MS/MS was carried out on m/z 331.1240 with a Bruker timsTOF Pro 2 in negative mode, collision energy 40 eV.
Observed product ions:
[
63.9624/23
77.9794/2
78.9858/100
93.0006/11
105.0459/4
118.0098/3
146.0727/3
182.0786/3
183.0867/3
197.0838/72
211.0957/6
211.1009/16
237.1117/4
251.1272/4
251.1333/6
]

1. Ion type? [M-H]-
2. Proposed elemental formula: C16H20N4O2S
3. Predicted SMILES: C1C(CS(C)(=O)=O)CCN1c1cc(Nc2ccccc2)ncn1
